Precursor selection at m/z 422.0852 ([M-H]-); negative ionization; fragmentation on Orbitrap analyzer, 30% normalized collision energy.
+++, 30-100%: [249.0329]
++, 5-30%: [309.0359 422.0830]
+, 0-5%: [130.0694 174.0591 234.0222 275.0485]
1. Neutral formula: C18H21N3O5S2
2. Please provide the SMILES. c1cnccc1Oc1ccc(S(=O)(=O)N2CCSC(C)(C)C2C(=O)NO)cc1
3. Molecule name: Prinomastat
